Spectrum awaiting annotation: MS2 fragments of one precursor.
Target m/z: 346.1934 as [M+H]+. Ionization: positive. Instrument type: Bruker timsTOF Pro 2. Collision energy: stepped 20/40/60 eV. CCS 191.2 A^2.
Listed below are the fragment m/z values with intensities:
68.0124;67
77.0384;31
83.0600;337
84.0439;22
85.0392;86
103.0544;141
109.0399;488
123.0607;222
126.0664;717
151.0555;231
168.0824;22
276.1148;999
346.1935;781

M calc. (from [M+H]+): 346.1934 - 1.0073 = 345.1861 Da
Elemental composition C19H24FN3O2 (+2.5 ppm, RDBE 9), picked from 39 formulas within 10 ppm.
Formulas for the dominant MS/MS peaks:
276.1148 C14H15FN3O2+, loss of C5H10
151.0555 C9H8FO+, loss of C10H17N3O
126.0664 C5H8N3O+, loss of C14H17FO
109.0399 C5H5N2O+, loss of C14H20FNO
83.0600 C4H7N2+, loss of C15H18FNO2
Taken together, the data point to c1cc(F)c2c(c1)C(NC(=O)c1cnn(C(CC)CC)c1C)C(C)O2 (C19H24FN3O2).
